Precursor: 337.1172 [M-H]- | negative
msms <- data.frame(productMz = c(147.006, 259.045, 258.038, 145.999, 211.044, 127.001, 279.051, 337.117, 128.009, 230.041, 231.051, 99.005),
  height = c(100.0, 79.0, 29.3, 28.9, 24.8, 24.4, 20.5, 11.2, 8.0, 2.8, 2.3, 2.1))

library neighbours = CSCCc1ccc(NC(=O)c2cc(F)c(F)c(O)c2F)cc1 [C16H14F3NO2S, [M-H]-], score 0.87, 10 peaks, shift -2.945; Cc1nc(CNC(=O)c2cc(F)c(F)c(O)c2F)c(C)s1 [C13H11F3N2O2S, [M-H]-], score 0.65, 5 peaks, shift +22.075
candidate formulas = C12H23FN4O2S2 (-0.5 ppm), C17H17F3N2O2 (+0.8 ppm), C11H23Cl2F3N4 (-2.1 ppm); 71 CHNOPSFCl formulas within 10 ppm
formula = C17H17F3N2O2
fragments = 279.051 C14H8F3NO2-; 259.045 C14H7F2NO2-; 258.038 C14H6F2NO2-; 147.006 C6H2F3O-; 145.999 C6HF3O-
smiles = CN(C)CCc1ccc(NC(=O)c2cc(F)c(F)c(O)c2F)cc1
name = N-{4-[2-(dimethylamino)ethyl]phenyl}-2,4,5-trifluoro-3-hydroxybenzamide
instrument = Bruker timsTOF Pro 2
collision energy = 40 eV
ccs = 186.7
